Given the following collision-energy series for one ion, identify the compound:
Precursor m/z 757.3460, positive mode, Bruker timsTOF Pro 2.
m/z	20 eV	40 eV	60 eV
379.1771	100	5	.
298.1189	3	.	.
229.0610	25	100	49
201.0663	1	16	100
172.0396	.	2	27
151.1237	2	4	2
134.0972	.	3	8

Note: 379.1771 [C21H23N4O3+] is the top peak at low CE, replaced by 201.0663 [C11H9N2O2+] once the energy is high.
- By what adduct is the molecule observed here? [2M+H]+
- Product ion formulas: 379.1771 C21H23N4O3+; 229.0610 C12H9N2O3+; 201.0663 C11H9N2O2+; 172.0396 C10H6NO2+
- Predicted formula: C21H22N4O3
- Structure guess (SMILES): Cn1cccc1C1CCCN1C(=O)CNC(=O)c1cnc2ccccc2c1O
